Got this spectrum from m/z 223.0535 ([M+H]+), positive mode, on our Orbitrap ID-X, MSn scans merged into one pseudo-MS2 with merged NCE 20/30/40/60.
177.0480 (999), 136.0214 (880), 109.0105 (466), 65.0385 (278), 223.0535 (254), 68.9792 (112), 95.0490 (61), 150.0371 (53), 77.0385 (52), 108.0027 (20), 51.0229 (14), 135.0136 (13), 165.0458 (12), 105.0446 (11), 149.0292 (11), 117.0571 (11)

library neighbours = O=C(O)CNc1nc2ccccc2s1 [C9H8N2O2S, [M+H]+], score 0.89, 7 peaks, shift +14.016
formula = C10H10N2O2S
fragments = 177.0480 C9H9N2S+; 136.0214 C7H6NS+; 77.0385 C6H5+
smiles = CN(CC(=O)O)c1nc2ccccc2s1
